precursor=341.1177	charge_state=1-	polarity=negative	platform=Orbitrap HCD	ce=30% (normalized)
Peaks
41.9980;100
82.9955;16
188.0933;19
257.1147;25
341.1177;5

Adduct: [M-H]-
Candidate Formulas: C18H19ClN4O (+0.7 ppm), C15H19F5O3 (-1.3 ppm), C16H18N6OS (-3.8 ppm), C17H24Cl2N2O (-4.7 ppm), C12H20F6O4 (-4.7 ppm); 38 CHNOPSFCl formulas within 5 ppm
Formula: C16H18N6OS
Fragments: 257.1147 C12H13N6O-, 188.0933 C9H10N5-, 82.9955 C4H3S-, 41.9980 CNO-
Smiles: Cc1cc(C)n(-c2ccc(NCCNC(=O)c3cccs3)nn2)n1
